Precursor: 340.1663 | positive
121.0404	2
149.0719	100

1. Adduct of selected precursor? [M+H]+
2. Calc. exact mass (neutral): 339.1583
3. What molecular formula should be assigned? C19H21N3O3
4. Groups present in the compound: ester; amide; methoxy; benzene ring; pyrazole
5. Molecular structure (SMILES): C1CCCc2c(C(=O)N3Cc4ccccc4CC3C(=O)OC)cnn21
6. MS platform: Bruker timsTOF Pro 2
7. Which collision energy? 40 eV
8. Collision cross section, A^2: 179.2
